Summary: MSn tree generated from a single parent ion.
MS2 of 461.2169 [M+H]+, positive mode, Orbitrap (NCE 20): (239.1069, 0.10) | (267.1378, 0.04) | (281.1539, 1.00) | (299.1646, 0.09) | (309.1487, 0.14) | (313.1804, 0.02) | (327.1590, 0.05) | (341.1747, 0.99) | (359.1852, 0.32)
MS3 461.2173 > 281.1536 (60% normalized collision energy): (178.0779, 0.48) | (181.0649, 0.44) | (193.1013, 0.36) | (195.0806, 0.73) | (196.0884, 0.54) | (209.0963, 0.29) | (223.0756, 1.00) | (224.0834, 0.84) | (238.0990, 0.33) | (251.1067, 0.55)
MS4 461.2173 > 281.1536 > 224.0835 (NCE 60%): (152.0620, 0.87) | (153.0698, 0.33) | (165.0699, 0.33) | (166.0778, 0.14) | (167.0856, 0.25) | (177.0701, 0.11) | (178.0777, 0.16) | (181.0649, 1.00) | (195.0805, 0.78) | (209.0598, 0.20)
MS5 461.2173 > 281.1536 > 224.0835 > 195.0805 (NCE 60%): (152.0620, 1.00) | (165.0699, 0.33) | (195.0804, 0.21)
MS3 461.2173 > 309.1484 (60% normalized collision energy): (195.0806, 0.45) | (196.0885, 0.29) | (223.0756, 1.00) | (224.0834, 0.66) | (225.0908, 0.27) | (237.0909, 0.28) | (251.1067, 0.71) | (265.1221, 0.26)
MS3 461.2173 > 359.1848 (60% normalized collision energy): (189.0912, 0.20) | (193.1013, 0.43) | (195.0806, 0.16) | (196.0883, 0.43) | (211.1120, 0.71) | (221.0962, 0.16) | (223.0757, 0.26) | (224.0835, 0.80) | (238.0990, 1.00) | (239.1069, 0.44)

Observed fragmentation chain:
C25H33O8+ -(C6H12O6)-> C19H21O2+ -(C4H9)-> C15H12O2+ -(CHO)-> C14H11O+
C25H33O8+ -(C5H12O5)-> C20H21O3+
C25H33O8+ -(C4H6O3)-> C21H27O5+
formula	C25H32O8
class	Prenol lipids / Diterpenoids
smiles	COC(=O)C1(C)CCC(OC(C)=O)C2(C)c3c(O)cc(C(C)C)cc3C(=O)C(OC(C)=O)C12
